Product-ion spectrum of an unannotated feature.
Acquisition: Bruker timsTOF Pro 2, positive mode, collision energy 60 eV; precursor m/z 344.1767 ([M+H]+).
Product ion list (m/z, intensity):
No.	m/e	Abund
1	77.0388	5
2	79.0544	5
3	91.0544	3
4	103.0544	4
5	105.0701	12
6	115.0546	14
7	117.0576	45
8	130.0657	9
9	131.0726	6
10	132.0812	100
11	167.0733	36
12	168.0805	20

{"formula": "C22H21N3O", "groups": "amide; aniline nitrogen; benzene ring; pyridine", "smiles": "O=C(CN1CCc2ccccc21)NC(c1ccccc1)c1ccccn1"}
